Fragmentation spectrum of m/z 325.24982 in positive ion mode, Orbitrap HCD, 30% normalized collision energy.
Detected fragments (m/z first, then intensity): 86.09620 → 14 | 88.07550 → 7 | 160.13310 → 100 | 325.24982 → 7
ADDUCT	[M+H]+
FORMULA	C18H32N2O3
PRECURSOR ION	C18H33N2O3+
FRAGMENTS	160.13310 C8H18NO2+; 88.07550 C4H10NO+; 86.09620 C5H12N+
SMILES	COCC1CN(C(=O)NCC2(C3CCC3)CCC2)CC(C)(C)O1
